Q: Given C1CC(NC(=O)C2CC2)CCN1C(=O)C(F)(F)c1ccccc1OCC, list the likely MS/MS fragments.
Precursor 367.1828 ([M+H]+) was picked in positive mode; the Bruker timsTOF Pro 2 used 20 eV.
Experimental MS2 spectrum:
+++ (above 30% of base peak): 319.1828
++ (5-30%): 262.1245, 347.1779 [C19H24FN2O3+]
+ (below 5%): 152.1078, 284.1526
